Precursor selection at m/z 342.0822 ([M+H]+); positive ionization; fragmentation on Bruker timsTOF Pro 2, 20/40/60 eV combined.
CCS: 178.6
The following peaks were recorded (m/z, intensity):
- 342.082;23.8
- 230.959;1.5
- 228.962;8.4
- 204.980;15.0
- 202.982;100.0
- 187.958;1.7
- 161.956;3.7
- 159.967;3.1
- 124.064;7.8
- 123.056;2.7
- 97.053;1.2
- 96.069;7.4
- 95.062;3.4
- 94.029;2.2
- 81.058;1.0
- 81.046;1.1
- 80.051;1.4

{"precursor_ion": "C14H21BrN3O2+", "formula": "C14H20BrN3O2", "rdbe": "6", "groups": "urea; pyridine; aryl bromide", "smiles": "CC(C)C1(CNC(=O)Nc2cc(=O)n(C)cc2Br)CC1"}
